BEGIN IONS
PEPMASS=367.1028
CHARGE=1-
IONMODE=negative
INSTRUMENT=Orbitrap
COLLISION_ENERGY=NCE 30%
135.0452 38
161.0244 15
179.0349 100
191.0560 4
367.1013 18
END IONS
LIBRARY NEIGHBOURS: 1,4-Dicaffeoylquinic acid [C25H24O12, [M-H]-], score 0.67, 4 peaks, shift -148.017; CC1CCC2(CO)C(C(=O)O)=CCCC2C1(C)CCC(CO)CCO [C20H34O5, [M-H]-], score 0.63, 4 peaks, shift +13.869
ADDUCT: [M-H]-
FORMULA: C17H20O9
PRECURSOR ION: C17H19O9-
SMILES: COC(=O)C1(O)CC(O)C(O)C(OC(=O)C=Cc2ccc(O)c(O)c2)C1
NAME: Methyl chlorogenate
